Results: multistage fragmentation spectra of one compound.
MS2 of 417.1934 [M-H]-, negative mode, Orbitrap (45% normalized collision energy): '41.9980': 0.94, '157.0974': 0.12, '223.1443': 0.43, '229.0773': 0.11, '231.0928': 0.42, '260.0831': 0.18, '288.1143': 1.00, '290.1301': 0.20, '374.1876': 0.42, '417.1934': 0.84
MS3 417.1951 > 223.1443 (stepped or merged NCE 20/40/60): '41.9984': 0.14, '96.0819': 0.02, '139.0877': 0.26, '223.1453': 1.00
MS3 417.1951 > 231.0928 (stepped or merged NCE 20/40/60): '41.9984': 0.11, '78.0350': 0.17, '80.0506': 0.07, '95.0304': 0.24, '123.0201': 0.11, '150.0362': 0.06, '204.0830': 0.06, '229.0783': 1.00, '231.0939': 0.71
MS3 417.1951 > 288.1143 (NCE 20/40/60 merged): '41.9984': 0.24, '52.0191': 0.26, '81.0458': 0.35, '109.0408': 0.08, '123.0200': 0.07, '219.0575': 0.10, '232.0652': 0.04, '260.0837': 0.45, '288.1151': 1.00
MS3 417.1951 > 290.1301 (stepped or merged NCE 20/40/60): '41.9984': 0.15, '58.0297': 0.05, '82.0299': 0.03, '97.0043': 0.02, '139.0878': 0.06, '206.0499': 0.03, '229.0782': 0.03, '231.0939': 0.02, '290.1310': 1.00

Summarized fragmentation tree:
C21H26FN4O4- -(C9H7FN2O2)-> C12H19N2O2-
What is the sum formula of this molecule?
C21H27FN4O4
Give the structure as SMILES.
C(=O)(CN1CCC2(CC1)NC(=O)N(Cc1ccc(F)cc1)C2=O)NCC1CCCO1
